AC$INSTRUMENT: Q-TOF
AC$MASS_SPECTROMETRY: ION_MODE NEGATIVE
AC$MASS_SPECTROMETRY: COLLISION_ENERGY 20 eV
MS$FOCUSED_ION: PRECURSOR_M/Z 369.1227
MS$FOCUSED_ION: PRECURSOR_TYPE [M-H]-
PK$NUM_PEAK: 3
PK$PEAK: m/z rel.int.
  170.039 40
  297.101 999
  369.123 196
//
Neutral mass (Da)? 370.1295
Formula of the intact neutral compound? C17H23ClN2O5
Major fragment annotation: 297.101 C14H18ClN2O3-; 170.039 C8H9ClNO-
Predicted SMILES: CC(C)Oc1ncc(C(=O)N(CCC(=O)O)C2CCOCC2)cc1Cl
Putative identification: 3-{1-[5-chloro-6-(propan-2-yloxy)pyridin-3-yl]-N-(oxan-4-yl)formamido}propanoic acid
